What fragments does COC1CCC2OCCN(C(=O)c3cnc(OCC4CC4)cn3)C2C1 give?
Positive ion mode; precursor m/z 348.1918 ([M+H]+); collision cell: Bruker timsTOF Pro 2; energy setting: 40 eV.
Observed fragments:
m/z,int,ion
79.055,35,C6H7+
95.024,164,C4H3N2O+
122.035,137,C5H4N3O+
123.019,337,C5H3N2O2+
138.066,24,C6H8N3O+
140.107,29,C8H14NO+
166.061,1000,C7H8N3O2+
177.066,99,C9H9N2O2+
220.109,56,C11H14N3O2+
262.119,28,C13H16N3O3+
